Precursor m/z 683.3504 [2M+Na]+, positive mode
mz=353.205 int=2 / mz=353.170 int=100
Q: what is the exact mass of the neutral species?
330.1804
Give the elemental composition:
C16H22N6O2
What's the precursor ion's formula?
C32H44N12NaO4+
Instrument:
Bruker timsTOF Pro 2
Which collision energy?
20 eV
CCS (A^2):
251.8
